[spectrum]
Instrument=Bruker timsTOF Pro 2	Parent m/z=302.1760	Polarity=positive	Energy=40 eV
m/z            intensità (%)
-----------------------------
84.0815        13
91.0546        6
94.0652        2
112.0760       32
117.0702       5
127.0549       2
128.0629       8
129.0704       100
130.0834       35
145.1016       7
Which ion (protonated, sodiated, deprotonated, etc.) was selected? [M+H]+. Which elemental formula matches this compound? C18H23NO3. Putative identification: 1-[2-(1,2,3,4-tetrahydronaphthalen-2-yl)acetyl]piperidine-4-carboxylic acid. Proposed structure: O=C(O)C1CCN(C(=O)CC2CCc3ccccc3C2)CC1.
